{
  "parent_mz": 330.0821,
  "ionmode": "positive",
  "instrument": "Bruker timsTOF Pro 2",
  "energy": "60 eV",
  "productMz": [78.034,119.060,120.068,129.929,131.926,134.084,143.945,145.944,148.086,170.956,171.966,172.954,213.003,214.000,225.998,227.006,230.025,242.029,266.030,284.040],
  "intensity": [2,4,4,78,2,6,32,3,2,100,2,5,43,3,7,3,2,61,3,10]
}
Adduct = [M+H]+
Formula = C13H20BrN3O2
Smiles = CC(C)c1nc(C)c(Br)c(NCC2(CO)COC2)n1
Name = [3-({[5-bromo-6-methyl-2-(propan-2-yl)pyrimidin-4-yl]amino}methyl)oxetan-3-yl]methanol
